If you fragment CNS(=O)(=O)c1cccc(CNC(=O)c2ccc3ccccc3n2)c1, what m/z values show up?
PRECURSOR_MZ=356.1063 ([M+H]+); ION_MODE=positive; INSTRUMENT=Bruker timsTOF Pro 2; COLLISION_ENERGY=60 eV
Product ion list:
(128.050, 100%) C9H6N+
(91.055, 63%) C7H7+
(101.039, 11%)
(65.039, 5%)
(217.076, 4%)
(77.039, 3%) C6H5+
(190.066, 3%)
(235.087, 2%)
Ion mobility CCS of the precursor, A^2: 183.2
